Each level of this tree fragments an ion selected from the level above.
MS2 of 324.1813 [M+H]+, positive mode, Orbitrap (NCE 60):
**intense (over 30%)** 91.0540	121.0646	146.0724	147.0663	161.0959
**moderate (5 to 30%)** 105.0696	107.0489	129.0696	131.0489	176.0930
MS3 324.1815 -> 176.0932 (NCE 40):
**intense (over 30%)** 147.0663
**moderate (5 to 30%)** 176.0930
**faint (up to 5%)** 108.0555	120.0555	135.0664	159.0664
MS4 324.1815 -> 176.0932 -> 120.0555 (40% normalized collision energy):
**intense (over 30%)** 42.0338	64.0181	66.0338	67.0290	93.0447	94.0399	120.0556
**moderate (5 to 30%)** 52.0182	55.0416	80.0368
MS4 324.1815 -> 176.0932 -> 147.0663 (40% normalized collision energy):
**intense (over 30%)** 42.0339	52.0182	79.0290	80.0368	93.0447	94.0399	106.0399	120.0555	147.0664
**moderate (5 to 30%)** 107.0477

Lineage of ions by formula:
C18H22N5O+ -(C10H12O)-> C8H10N5+ -(C2H4N2)-> C6H6N3+
C18H22N5O+ -(C10H12O)-> C8H10N5+ -(CH3N)-> C7H7N4+
Assigned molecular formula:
C18H21N5O
Predicted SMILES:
c1c(OC)cccc1C1CCCN1c1nc(C)nc2c1cnn2C
